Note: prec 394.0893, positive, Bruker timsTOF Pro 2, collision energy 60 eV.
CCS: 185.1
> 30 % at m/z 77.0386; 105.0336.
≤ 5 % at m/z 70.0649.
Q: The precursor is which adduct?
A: [M+H]+
Q: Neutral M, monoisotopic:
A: 393.0817
Q: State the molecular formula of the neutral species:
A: C17H19N3O4S2
Q: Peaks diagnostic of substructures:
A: 105.0336 = benzoyl; 77.0386 = phenyl
Q: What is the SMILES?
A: CN(C(=O)Cc1csc(NC(=O)c2ccccc2)n1)C1CCS(=O)(=O)C1
